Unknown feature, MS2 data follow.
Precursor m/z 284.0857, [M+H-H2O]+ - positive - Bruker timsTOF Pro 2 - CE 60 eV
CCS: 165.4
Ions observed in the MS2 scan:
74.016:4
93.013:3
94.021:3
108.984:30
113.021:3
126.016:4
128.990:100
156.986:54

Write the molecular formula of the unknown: C14H17ClFNO3. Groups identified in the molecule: carboxylic acid; amide; benzene ring; aryl fluoride; aryl chloride. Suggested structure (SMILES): CCC(CC)(CNC(=O)c1cc(Cl)ccc1F)C(=O)O.
